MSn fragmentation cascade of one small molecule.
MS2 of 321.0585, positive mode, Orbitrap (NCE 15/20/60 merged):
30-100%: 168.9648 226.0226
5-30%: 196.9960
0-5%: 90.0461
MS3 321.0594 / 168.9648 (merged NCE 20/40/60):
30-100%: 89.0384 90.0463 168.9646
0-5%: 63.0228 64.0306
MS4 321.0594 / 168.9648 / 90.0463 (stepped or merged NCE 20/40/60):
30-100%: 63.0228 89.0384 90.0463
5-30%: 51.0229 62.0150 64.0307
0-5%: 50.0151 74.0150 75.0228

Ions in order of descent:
C15H18BrN2O+, minus C8H12N2O gives C7H6Br+, minus Br gives C7H6+
ADDUCT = [M+H]+
FORMULA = C15H17BrN2O
SMILES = CC(CNCc1ccc(Br)cc1)Oc1ccccn1
